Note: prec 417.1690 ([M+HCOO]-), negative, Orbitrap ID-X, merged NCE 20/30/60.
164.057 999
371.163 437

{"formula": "C18H21FN6O2", "fragments": "371.163 C18H20FN6O2-; 164.057 C6H6N5O-", "neutral_losses": "CH2O2 (formic acid from the adduct) to 371.163", "groups": "tertiary amine, benzene ring, morpholine, pyrazole, pyrimidine, aryl fluoride", "smiles": "Cn1ncc2c(=O)[nH]c(NCC(c3ccc(F)cc3)N3CCOCC3)nc21"}
